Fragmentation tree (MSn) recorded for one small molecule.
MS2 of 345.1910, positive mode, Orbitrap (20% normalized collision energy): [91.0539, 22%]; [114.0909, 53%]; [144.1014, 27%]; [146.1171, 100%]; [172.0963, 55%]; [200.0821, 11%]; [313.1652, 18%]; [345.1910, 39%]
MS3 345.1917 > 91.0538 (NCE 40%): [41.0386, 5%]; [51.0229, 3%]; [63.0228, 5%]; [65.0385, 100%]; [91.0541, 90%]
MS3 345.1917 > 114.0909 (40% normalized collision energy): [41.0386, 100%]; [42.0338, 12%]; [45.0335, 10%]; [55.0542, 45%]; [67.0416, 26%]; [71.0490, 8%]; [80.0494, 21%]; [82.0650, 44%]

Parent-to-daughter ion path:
C18H25N4O3+ -(C11H18N4O3)-> C7H7+
C18H25N4O3+ -(C12H13N3O2)-> C6H12NO+
- Ion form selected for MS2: [M+H]+
- Identify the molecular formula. C18H24N4O3
- Compound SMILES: COCC1CC(OC)CN1C(=O)Nc1cnn(Cc2ccccc2)c1
